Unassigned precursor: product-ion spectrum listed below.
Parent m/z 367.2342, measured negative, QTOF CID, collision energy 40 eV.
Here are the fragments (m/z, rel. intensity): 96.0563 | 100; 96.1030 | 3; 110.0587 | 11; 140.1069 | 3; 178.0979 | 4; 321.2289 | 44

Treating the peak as [M+HCOO]- leaves a neutral of 367.2342 - 44.9982 = 322.2360 Da.
Mass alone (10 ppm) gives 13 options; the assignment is C17H30N4O2, error -2.7 ppm, RDBE 5.
Fragment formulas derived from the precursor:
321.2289 C17H29N4O2-, loss of formic acid from the adduct (CH2O2)
178.0979 C9H12N3O-, loss of C9H19NO3
140.1069 C8H14NO-, loss of C10H17N3O3
96.0563 C4H6N3-, loss of C14H25NO4
Candidate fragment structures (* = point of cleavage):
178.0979 *C(=O)NCc1nccn1CC(C)C
140.1069 *NC1CC(C)(C)OC1(C)C
96.0563 *NCc1nccn1*
Result: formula C17H30N4O2, SMILES CC(C)Cn1ccnc1CNC(=O)NC1CC(C)(C)OC1(C)C
